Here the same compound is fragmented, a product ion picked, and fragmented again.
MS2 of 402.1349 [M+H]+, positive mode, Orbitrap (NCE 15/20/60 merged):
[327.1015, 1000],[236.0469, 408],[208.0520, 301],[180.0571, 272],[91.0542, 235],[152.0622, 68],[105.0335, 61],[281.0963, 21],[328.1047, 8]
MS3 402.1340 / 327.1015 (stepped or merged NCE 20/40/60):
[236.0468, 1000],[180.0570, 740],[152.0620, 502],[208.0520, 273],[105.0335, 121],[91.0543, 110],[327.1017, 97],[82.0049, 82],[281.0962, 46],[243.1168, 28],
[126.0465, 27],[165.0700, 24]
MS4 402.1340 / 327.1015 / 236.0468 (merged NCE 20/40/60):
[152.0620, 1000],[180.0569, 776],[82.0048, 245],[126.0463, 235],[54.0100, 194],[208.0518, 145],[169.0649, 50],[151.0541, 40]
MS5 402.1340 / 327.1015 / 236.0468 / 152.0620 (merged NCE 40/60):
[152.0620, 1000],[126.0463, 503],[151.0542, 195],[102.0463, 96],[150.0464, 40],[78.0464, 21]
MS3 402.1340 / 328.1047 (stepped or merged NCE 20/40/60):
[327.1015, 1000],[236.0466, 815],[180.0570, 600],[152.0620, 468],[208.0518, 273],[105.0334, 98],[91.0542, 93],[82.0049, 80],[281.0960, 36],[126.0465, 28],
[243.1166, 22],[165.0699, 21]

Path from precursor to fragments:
C24H20NO5+, minus C2H5NO2 gives C22H15O3+, minus C7H7 gives C15H8O3+
Identify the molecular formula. C24H19NO5. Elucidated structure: O=C(O)CNC(=O)c1c(-c2ccccc2)oc2ccc(OCc3ccccc3)cc12.
